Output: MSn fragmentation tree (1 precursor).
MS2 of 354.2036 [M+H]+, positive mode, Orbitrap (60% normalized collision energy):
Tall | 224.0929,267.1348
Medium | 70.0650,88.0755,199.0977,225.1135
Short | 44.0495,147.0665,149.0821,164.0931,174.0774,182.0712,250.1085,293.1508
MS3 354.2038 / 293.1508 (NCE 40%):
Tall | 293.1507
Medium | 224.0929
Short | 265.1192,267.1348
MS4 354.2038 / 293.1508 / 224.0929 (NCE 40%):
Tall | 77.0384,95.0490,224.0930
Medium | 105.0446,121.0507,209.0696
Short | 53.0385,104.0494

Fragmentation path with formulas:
C18H24N7O+, minus C2H7NO gives C16H17N6+, minus C4H7N gives C12H10N5+
{"formula": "C18H23N7O", "smiles": "Cn1ncc2c(Nc3ccccc3)nc(N3CCN(CCO)CC3)nc21"}
